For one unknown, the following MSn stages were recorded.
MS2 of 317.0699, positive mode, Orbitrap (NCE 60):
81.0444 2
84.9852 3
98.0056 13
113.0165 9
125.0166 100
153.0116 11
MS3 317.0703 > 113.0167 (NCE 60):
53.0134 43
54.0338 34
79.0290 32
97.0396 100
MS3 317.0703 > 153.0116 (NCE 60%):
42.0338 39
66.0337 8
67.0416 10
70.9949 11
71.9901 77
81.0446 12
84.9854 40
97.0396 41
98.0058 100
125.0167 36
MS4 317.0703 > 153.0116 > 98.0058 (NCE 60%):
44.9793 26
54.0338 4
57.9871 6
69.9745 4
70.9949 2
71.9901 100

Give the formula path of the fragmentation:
C14H13N4O3S+ -(C10H8N2O3)-> C4H5N2S+
C14H13N4O3S+ -(C8H8N2O2)-> C6H5N2OS+ -(C2HNO)-> C4H4NS+
1. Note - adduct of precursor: [M+H]+
2. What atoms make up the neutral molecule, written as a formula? C14H12N4O3S
3. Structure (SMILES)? O=C(CSc1ncccn1)NN=Cc1ccc2c(c1)OCO2
